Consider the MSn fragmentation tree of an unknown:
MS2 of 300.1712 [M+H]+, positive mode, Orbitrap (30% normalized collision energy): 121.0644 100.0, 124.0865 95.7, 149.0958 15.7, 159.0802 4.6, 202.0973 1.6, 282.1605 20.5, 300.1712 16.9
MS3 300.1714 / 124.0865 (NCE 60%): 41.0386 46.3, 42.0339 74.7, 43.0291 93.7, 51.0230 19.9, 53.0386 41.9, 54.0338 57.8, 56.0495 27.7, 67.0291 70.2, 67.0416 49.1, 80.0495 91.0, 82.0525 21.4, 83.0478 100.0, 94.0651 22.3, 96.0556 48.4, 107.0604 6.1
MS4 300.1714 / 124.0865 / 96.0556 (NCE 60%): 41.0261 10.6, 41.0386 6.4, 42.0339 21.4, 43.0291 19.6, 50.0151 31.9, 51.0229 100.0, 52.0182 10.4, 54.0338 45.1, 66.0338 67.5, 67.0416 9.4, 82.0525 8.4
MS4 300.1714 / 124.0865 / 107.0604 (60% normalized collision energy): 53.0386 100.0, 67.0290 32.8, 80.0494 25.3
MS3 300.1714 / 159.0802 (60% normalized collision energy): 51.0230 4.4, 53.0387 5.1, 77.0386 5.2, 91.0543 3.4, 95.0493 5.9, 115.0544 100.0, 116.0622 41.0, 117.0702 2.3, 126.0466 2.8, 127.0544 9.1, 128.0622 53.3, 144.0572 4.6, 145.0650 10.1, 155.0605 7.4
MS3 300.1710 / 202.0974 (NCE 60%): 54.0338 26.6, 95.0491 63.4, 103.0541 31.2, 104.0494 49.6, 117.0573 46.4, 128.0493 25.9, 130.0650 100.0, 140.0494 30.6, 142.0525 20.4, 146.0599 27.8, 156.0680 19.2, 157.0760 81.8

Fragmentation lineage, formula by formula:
C17H22N3O2+, minus C11H12O2 gives C6H10N3+, minus C2H4 gives C4H6N3+
C17H22N3O2+, minus C11H12O2 gives C6H10N3+, minus H3N gives C6H7N2+
C17H22N3O2+, minus C6H11N3O gives C11H11O+
FORMULA	C17H21N3O2
SMILES	COc1ccc(CC(C)C(=O)Nc2cc(C3CC3)[nH]n2)cc1
